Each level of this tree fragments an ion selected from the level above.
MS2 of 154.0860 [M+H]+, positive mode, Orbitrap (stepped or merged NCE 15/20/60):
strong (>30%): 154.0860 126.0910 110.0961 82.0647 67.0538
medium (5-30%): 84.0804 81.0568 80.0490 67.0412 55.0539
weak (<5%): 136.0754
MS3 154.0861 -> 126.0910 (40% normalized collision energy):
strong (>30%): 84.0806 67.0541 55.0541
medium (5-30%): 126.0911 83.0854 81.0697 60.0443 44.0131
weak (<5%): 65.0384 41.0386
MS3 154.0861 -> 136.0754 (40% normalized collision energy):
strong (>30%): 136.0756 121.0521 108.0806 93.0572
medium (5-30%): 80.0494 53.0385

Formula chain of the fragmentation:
C8H12NO2+ -(CO)-> C7H12NO+
C8H12NO2+ -(H2O)-> C8H10NO+
Formula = C8H11NO2
Name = 2-ethyl-1-methyl-1H-pyrrole-3-carboxylic acid
Smiles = CCc1c(C(=O)O)ccn1C
